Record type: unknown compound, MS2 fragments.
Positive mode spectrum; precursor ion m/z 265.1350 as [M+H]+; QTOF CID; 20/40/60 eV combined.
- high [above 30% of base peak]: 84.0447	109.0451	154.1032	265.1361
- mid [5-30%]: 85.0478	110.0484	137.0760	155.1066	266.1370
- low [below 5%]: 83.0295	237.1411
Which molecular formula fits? C14H17FN2O2
Equivalents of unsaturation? 7
Predicted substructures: amide; lactam; benzene ring; aryl fluoride
Which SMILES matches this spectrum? O=C1CCC(C(=O)NCCCc2cccc(F)c2)N1
